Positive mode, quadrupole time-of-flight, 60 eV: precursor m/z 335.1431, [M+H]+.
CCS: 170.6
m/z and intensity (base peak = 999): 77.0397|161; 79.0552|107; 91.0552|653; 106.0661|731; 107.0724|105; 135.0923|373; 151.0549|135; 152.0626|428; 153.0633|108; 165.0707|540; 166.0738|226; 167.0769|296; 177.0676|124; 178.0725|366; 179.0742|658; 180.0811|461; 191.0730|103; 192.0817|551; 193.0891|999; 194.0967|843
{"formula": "C17H22N2O3S", "groups": "methoxy; tertiary amine; aniline nitrogen; sulfonamide; benzene ring", "smiles": "c1cccc(COC)c1S(=O)(=O)Nc1ccccc1CN(C)C"}
